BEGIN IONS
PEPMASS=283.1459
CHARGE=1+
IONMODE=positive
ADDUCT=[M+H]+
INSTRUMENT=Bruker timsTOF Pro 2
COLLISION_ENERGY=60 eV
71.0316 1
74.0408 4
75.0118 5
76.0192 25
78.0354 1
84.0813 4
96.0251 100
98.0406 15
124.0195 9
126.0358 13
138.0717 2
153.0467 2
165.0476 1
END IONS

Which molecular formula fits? C14H19FN2O3. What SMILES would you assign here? COCC1CN(C(=O)c2cncc(F)c2)CC(C)(C)O1.
